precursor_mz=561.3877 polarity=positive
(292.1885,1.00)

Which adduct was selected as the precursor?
[2M+Na]+
Suggest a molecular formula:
C15H27NO3
For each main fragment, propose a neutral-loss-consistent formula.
292.1885 C15H27NNaO3+
What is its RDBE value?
3
Instrument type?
Bruker timsTOF Pro 2
CE:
40 eV
CCS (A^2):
224.4
